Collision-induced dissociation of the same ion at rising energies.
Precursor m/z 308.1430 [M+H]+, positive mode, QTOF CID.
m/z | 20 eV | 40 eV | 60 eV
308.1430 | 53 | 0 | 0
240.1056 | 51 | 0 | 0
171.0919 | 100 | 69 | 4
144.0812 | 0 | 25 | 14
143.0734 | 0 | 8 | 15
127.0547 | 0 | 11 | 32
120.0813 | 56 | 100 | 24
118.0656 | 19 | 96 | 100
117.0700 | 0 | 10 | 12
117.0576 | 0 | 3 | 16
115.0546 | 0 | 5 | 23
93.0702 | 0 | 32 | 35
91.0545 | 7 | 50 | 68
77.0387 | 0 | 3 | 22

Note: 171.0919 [C11H11N2+] is the top peak at low CE, replaced by 118.0656 [C8H8N+] once the energy is high.
What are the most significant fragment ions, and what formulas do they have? 240.1056 C12H18NO2S+, 171.0919 C11H11N2+, 120.0813 C8H10N+, 118.0656 C8H8N+, 117.0576 C8H7N+, 93.0702 C7H9+, 91.0545 C7H7+, 77.0387 C6H5+. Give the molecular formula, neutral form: C15H21N3O2S. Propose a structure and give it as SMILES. CCCCS(=O)(=O)NCc1ccccc1Cn1cccn1.
